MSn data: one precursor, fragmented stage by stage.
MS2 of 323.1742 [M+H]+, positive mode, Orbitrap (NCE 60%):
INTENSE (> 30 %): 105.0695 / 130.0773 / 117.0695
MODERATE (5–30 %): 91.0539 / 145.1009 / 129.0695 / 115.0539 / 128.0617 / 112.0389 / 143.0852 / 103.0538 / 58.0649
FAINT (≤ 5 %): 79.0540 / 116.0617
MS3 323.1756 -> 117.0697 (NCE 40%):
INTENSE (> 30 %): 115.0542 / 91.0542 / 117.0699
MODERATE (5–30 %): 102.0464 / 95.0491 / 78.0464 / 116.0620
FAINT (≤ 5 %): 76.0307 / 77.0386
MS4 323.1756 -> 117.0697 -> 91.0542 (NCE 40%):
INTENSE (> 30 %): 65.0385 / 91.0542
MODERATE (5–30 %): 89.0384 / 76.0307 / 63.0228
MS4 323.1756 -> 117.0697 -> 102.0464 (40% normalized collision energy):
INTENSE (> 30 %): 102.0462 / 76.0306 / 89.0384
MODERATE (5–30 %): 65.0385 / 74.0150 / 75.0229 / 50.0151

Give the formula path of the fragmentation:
C20H23N2O2+ -(C11H14N2O2)-> C9H9+ -(C2H2)-> C7H7+
C20H23N2O2+ -(C11H14N2O2)-> C9H9+ -(CH3)-> C8H6+
1. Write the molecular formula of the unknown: C20H22N2O2
2. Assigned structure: c1(C)ccccc1C1CC(N(C(=O)c2ncccc2O)C2CC2)C1
